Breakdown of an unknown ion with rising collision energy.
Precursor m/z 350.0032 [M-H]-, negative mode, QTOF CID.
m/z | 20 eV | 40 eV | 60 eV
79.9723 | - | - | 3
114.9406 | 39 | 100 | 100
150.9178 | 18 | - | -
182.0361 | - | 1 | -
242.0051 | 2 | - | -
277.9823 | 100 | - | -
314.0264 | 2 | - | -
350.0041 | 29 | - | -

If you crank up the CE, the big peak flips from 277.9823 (C10H10Cl2NO2S-) to 114.9406 (C4ClS-).
Question: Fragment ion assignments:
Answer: 277.9823 C10H10Cl2NO2S-; 150.9178 C4HCl2S-; 114.9406 C4ClS-
Question: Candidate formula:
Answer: C13H15Cl2NO4S
Question: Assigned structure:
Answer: O=C(O)CCN(C(=O)c1cc(Cl)sc1Cl)C1CCOCC1
